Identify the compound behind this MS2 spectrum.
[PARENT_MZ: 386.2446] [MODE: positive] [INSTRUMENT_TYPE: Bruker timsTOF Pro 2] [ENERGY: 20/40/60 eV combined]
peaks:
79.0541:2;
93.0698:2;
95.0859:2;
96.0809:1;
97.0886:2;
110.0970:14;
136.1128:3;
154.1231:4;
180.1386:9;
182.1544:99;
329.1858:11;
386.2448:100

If [M+H]+ is correct, the neutral compound is 386.2446 - 1.0073 = 385.2373 Da.
With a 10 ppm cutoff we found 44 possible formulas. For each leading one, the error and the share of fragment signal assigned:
C22H31N3O3 +2.0 ppm, 100%
C17H32ClN7O +4.2 ppm, 100%
C16H32N7O2P +4.7 ppm, 100%
Rather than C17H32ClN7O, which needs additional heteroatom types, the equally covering C22H31N3O3 is selected (+2.0 ppm, RDBE 9).
Fragment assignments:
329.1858 C19H25N2O3+, loss of C3H7N
182.1544 C11H20NO+, loss of C11H12N2O2
180.1386 C11H18NO+, loss of C11H14N2O2
154.1231 C9H16NO+, loss of C13H16N2O2
136.1128 C9H14N+, loss of C13H18N2O3
110.0970 C7H12N+, loss of C15H20N2O3
Putative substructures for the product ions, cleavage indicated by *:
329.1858 *C(=O)c1cccc(NC(=O)CN2CCCC(CC3CCOC3)C2)c1
182.1544 *CN1CCCC(CC2CCOC2)C1
180.1386 *CN1CCCC(CC2CCOC2)C1
110.0970 *CC1CCCN(C*)C1
Confirmed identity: N-cyclopropyl-3-(2-{3-[(oxolan-3-yl)methyl]piperidin-1-yl}acetamido)benzamide, C22H31N3O3, O=C(CN1CCCC(CC2CCOC2)C1)Nc1cccc(C(=O)NC2CC2)c1
